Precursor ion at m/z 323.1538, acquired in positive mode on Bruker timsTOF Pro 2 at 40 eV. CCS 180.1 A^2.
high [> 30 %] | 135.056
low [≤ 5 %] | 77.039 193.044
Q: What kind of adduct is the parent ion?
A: [M+H]+
Q: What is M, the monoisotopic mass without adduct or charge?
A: 322.1463
Q: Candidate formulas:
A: C15H22N4O2S (+0.5 ppm), C12H23FN4O3S (-3.0 ppm), C12H21ClF2N6 (-5.9 ppm), C12H24Cl2N6 (+8.0 ppm), C12H26N4O2S2 (-9.9 ppm); 38 CHNOPSFCl formulas within 10 ppm
Q: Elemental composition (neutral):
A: C15H22N4O2S
Q: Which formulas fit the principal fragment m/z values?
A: 135.056 C7H7N2O+
Q: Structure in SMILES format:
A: CC(C)(C)NC(=O)C1CSCN1C(=O)c1cc(C2CC2)[nH]n1
Q: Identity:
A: N-tert-butyl-3-(5-cyclopropyl-1H-pyrazole-3-carbonyl)-1,3-thiazolidine-4-carboxamide
